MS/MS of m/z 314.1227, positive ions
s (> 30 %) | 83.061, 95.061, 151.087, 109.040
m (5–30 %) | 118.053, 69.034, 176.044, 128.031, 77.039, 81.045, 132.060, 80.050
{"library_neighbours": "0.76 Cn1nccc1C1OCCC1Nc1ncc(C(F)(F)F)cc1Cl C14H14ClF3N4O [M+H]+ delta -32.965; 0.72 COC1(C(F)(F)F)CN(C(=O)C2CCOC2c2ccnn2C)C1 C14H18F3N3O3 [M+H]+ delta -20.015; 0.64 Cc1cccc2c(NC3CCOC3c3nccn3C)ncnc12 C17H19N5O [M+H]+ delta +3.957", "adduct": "[M+H]+", "neutral_mass": "313.1150", "formula": "C13H14F3N5O", "fragments": "151.087 C8H11N2O+, 109.040 C5H5N2O+, 95.061 C5H7N2+, 83.061 C4H7N2+, 69.034 C4H5O+", "smiles": "Cn1nccc1C1OCCC1Nc1ccc(C(F)(F)F)nn1", "name": "N-[(2S,3S)-2-(1-methyl-1H-pyrazol-5-yl)oxolan-3-yl]-6-(trifluoromethyl)pyridazin-3-amine", "instrument": "Bruker timsTOF Pro 2", "collision_energy": "60 eV", "ccs": "165.8"}
